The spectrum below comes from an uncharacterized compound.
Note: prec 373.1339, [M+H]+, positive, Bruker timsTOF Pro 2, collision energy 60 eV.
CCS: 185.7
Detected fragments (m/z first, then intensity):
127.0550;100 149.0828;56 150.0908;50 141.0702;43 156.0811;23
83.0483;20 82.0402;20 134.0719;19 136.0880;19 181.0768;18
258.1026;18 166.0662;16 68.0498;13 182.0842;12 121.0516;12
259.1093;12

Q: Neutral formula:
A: C18H20N4O3S
Q: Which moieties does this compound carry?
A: methoxy; sulfonamide; benzene ring
Q: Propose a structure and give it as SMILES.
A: COCc1nc2n(n1)CCCC2NS(=O)(=O)c1cccc2ccccc12
